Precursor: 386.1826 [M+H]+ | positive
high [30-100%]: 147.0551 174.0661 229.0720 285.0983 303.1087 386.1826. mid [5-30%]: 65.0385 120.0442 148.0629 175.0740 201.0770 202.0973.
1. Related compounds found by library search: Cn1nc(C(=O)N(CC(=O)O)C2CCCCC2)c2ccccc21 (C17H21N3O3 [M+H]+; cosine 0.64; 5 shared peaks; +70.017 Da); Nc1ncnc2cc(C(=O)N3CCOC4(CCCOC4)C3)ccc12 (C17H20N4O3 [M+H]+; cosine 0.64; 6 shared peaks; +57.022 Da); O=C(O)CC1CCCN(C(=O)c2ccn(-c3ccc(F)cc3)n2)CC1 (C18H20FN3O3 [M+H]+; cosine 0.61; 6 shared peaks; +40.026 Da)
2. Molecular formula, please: C19H23N5O4
3. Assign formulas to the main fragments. 285.0983 C14H13N4O3+, 229.0720 C11H9N4O2+, 201.0770 C10H9N4O+, 120.0442 C7H6NO+, 65.0385 C5H5+
4. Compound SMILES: CCOc1ccc(N2CCn3c2nnc(C(=O)NCC2CCCO2)c3=O)cc1
5. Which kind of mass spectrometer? Orbitrap ID-X, MSn scans merged into one pseudo-MS2
6. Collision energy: NCE 20/40/45/60 merged
